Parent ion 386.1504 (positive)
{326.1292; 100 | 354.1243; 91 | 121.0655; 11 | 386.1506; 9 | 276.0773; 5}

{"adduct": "[M+H]+", "candidate_formulas": "C8H20F5N9OS (-0.1 ppm), C23H19N3O3 (+1.3 ppm), C13H17F2N9O3 (+2.3 ppm), C10H24ClN9O3S (+5.2 ppm), C12H21F2N5O7 (+5.8 ppm); 108 CHNOPSFCl formulas within 10 ppm", "formula": "C23H19N3O3", "fragments": "354.1243 C22H16N3O2+; 326.1292 C21H16N3O+; 121.0655 C8H9O+", "neutral_losses": "CH4O (methanol) to 354.1243", "smiles": "COC(C(=O)Nc1ccccc1-c1nc2ccccc2[nH]c1=O)c1ccccc1", "instrument": "Bruker timsTOF Pro 2", "collision_energy": "20 eV", "ccs": "182.7"}
